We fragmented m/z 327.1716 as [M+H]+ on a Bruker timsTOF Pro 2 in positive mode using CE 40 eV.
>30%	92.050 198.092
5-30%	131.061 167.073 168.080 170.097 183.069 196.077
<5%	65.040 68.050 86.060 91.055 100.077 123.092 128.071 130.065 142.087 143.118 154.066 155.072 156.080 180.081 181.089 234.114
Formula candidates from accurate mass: C12H22N8OS (+1.8 ppm), C10H27N6O2PS (-3.2 ppm), C19H22N2O3 (+3.9 ppm), C11H26N4O5S (+5.9 ppm), C9H26N8OS2 (-8.5 ppm); 39 CHNOPSFCl formulas within 10 ppm. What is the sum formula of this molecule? C19H22N2O3. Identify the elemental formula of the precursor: C19H23N2O3+. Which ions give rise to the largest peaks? 198.092 C13H12NO+; 183.069 C12H9NO+; 170.097 C12H12N+; 167.073 C12H9N+; 92.050 C6H6N+. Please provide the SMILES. O=C(O)C1CCN(Cc2ccccc2OCc2cccnc2)CC1.
